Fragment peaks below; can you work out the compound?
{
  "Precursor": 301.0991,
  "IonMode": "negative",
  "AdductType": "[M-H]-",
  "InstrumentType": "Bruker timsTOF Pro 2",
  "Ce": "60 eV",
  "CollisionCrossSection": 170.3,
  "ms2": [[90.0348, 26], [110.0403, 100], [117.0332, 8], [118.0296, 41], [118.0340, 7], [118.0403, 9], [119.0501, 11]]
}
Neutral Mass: 302.1067
Formula: C16H15FN2O3
Name: N-(2-fluorophenyl)-2-[(2-methoxyphenyl)formamido]acetamide
Smiles: COc1ccccc1C(=O)NCC(=O)Nc1ccccc1F
